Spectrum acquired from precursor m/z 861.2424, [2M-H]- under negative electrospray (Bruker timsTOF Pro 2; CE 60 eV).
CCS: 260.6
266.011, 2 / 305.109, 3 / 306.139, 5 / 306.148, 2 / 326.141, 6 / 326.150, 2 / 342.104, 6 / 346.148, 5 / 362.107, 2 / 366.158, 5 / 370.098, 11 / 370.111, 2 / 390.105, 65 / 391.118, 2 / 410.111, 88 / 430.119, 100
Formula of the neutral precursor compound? C17H20F3N5O3S. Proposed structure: Cc1nc(C2CCCN(S(=O)(=O)c3ccc(C(=O)NCC(F)(F)F)cc3)C2)n[nH]1.
